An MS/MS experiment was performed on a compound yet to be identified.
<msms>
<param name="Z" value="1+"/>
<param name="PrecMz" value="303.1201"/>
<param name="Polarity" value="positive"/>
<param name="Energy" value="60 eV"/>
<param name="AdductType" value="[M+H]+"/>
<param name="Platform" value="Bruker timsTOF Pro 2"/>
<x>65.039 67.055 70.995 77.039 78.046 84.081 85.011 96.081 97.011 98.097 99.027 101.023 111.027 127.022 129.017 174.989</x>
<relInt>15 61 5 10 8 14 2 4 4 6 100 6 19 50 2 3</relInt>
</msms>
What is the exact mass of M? 302.1123. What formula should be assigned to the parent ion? C13H23N2O2S2+. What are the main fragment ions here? 111.027 C6H7S+; 99.027 C5H7S+; 84.081 C5H10N+; 67.055 C5H7+; 65.039 C5H5+. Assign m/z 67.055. C5H7+. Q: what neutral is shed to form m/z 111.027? C7H16N2O2S. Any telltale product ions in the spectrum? 84.081 = tetrahydropyridinium (piperidine type). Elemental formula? C13H22N2O2S2. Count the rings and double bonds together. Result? 4. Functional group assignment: secondary amine, sulfonamide, piperidine, thiophene. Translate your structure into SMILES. CNCC1CCN(S(=O)(=O)c2cc(C)c(C)s2)CC1. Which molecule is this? ({1-[(4,5-dimethylthiophen-2-yl)sulfonyl]piperidin-4-yl}methyl)(methyl)amine.
